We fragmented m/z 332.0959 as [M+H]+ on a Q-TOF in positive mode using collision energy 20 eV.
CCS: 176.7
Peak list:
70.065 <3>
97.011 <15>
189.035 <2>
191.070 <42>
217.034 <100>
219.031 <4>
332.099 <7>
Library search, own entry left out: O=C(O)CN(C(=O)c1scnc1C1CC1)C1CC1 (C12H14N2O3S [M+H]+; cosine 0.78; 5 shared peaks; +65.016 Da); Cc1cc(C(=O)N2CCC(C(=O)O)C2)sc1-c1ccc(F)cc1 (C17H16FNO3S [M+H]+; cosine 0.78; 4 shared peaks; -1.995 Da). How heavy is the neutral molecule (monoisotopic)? 331.0878. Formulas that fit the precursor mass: C17H15ClFN3O (-0.4 ppm), C17H17NO4S (+2.4 ppm), C18H10FN5O (+5.1 ppm), C12H21ClF2NO3P (-8.9 ppm); 68 CHNOPSFCl formulas within 10 ppm. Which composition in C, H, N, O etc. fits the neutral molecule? C17H17NO4S. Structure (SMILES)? O=C(O)C1CCCN1C(=O)c1cccc(OCc2cccs2)c1.
